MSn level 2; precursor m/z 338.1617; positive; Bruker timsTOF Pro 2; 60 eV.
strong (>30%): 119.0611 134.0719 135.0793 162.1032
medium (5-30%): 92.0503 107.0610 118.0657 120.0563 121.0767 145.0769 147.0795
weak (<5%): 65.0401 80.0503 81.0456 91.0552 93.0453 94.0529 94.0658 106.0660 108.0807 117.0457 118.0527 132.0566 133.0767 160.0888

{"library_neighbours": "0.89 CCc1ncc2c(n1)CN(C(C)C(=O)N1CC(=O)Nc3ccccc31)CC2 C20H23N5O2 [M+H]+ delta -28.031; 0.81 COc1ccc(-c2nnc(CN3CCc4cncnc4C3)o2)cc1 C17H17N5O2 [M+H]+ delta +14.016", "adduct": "[M+H]+", "formula": "C18H19N5O2", "smiles": "CC(C(=O)N1CC(=O)Nc2ccccc21)N1CCc2cncnc2C1"}
